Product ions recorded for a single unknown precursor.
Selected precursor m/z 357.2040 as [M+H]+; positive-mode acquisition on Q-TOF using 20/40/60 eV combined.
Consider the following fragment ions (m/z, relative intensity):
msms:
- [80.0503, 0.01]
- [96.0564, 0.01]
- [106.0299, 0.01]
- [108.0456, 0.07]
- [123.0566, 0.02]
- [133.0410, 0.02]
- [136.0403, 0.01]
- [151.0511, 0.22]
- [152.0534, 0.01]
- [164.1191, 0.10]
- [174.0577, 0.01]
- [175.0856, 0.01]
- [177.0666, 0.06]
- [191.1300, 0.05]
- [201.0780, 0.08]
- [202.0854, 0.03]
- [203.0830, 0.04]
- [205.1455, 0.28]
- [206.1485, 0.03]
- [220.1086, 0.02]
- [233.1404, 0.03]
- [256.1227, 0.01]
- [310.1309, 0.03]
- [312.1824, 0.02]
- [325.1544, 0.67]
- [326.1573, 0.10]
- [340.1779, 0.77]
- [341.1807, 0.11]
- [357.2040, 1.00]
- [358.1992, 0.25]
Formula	C18H24N6O2
Smiles	CC1c2nnc(C3CCCC3)n2CCN1C(=O)c1cc(C(N)=O)cn1C
